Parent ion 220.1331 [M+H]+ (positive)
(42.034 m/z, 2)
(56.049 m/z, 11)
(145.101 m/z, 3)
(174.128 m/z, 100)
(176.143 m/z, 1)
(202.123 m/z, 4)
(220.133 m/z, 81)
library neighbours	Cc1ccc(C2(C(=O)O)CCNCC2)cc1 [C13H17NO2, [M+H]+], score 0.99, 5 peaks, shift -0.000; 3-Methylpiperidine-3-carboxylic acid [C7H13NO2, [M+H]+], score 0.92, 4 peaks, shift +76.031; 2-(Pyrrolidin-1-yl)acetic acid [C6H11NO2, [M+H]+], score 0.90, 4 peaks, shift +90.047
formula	C13H17NO2
fragments	202.123 C13H16NO+, 174.128 C12H16N+, 145.101 C11H13+, 56.049 C3H6N+
neutral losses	H2O (water) to 202.123; CH2O2 (formic acid (or H2O + CO)) to 174.128
smiles	Cc1cccc(C2(C(=O)O)CCNCC2)c1
instrument	Orbitrap ID-X
collision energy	20% (normalized)
